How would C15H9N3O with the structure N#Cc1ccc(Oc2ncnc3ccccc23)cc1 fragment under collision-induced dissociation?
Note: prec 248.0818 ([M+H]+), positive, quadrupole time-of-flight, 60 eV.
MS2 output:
102.0342 : 999
92.0499 : 698
65.0388 : 418
75.0230 : 291
74.0151 : 121
76.0180 : 114
120.0447 : 95
Collision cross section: 160.6
